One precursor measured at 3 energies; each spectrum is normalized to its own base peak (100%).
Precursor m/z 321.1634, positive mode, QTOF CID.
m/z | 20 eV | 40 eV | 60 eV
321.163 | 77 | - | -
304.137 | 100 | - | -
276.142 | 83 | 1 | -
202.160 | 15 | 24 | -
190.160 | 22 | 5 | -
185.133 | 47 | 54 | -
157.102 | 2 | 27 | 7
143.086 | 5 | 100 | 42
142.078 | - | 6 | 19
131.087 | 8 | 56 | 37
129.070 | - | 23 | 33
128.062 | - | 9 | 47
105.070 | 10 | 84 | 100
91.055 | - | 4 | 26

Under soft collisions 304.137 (C17H22NO2S+) leads; under hard collisions 105.070 (C8H9+) leads.
Q: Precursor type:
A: [M+H]+
Q: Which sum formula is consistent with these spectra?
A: C17H24N2O2S
Q: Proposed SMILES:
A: Cc1cccc(C2CCCCCN2C(=O)CSCC(N)=O)c1
